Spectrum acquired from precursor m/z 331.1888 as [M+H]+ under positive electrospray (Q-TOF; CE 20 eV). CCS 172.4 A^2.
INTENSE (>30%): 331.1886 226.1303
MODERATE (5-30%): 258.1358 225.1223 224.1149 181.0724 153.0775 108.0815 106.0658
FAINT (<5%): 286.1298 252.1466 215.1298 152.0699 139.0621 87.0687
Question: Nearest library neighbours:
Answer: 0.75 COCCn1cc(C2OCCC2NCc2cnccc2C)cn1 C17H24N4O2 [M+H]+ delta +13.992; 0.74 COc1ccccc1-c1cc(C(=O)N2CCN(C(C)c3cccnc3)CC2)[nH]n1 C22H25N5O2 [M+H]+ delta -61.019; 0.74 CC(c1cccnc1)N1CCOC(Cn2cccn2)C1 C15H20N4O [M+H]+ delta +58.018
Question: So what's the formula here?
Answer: C16H22N6O2
Question: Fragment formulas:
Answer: 258.1358 C13H16N5O+, 226.1303 C9H16N5O2+, 225.1223 C9H15N5O2+, 153.0775 C6H9N4O+, 106.0658 C7H8N+
Question: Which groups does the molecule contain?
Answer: amide, tertiary amine, pyridine
Question: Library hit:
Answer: N,N-dimethyl-2-{3-oxo-7-[1-(pyridin-2-yl)ethyl]-2H,3H,5H,6H,7H,8H-[1,2,4]triazolo[4,3-a]pyrazin-2-yl}acetamide
Question: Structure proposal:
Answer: CC(c1ccccn1)N1CCn2c(nn(CC(=O)N(C)C)c2=O)C1
